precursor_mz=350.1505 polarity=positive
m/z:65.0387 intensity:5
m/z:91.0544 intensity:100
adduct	[M+H]+
neutral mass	349.1426
candidate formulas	C20H19N3O3 (+1.7 ppm), C16H25ClFNO4 (-6.8 ppm), C11H22F3N3O6 (-8.2 ppm); 66 CHNOPSFCl formulas within 10 ppm
formula	C20H19N3O3
fragments	91.0544 C7H7+, 65.0387 C5H5+
diagnostic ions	91.0544 = benzyl/tropylium
smiles	O=C(NCc1cccc(O)c1)Nc1ccc(OCc2ccccc2)nc1
name	1-[6-(benzyloxy)pyridin-3-yl]-3-[(3-hydroxyphenyl)methyl]urea
instrument	Bruker timsTOF Pro 2
collision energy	60 eV
ccs	191.4
